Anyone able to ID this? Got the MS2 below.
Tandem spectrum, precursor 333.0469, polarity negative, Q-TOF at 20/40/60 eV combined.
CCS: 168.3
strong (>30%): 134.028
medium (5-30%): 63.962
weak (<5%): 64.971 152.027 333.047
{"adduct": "[M-H]-", "formula": "C13H16ClFN2O3S", "smiles": "O=C(NCCc1c(F)cccc1Cl)N1CCS(=O)(=O)CC1"}
